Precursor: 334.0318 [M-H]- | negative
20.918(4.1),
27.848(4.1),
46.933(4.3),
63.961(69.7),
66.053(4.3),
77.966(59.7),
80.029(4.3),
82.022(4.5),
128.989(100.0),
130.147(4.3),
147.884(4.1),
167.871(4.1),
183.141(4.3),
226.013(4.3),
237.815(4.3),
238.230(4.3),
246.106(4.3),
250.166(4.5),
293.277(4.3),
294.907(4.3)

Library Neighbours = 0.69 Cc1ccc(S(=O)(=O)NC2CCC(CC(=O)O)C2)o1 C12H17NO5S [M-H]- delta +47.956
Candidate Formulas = C9H5F4N7O3 (+0.2 ppm), C13H15ClFNO4S (-1.1 ppm), C14H8ClF2N5O (+1.6 ppm), C9H16F2NO6PS (-4.0 ppm), C20H5F4N (+9.7 ppm); 97 CHNOPSFCl formulas within 10 ppm
Formula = C13H15ClFNO4S
Fragments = 128.989 C6H3ClF-, 77.966 NO2S-, 63.961 O2S-
Smiles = CC1CC(C(=O)O)CCN1S(=O)(=O)c1cccc(Cl)c1F
Instrument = Bruker timsTOF Pro 2
Collision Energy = 60 eV
Ccs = 178.2
